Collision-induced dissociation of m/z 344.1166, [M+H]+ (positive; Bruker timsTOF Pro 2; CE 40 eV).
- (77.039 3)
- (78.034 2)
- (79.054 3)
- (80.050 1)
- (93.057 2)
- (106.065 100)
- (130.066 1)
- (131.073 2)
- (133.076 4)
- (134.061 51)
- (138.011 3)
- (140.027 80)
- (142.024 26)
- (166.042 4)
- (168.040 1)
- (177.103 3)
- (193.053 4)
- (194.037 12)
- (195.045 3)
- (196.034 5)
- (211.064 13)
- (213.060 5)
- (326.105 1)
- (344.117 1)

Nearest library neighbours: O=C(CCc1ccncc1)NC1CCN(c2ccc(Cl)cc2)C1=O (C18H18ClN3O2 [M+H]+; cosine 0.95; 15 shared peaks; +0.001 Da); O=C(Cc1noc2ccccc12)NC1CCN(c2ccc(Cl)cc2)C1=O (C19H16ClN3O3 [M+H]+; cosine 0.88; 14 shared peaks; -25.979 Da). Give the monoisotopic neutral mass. 343.1088. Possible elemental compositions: C18H18ClN3O2 (+1.7 ppm), C8H19ClFN9OS (-3.7 ppm), C13H24ClFNO4P (-6.5 ppm), C19H21NOS2 (+8.4 ppm), C11H23ClN3O5P (+8.6 ppm); 66 CHNOPSFCl formulas within 10 ppm. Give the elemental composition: C18H18ClN3O2. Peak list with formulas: 211.064 C10H12ClN2O+; 194.037 C10H9ClNO+; 193.053 C10H10ClN2+; 166.042 C9H9ClN+; 140.027 C7H7ClN+; 134.061 C8H8NO+; 133.076 C8H9N2+; 106.065 C7H8N+. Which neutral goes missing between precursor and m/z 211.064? C8H7NO. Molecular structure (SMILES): O=C(CCc1ccncc1)NC1CCN(c2cccc(Cl)c2)C1=O. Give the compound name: N-[1-(3-chlorophenyl)-2-oxopyrrolidin-3-yl]-3-(pyridin-4-yl)propanamide.
